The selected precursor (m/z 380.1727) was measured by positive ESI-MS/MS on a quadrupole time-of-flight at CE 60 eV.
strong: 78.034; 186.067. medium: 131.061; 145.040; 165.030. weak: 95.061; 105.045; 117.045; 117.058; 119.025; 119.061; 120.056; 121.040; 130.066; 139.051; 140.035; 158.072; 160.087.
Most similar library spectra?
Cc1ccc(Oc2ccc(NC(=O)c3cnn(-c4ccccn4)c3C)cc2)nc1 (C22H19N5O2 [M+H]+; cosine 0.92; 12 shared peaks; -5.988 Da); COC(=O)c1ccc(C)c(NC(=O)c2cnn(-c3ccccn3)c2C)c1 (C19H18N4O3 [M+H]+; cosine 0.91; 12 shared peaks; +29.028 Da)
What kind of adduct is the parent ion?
[M+H]+
Molecule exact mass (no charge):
379.1644
Best-fit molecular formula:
C20H21N5O3
Substructure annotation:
ester; amide; pyridine; pyrazole
Structure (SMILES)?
O=C(Nc1cncc(C(=O)OC(C)(C)C)c1)c1cnn(-c2ccccn2)c1C
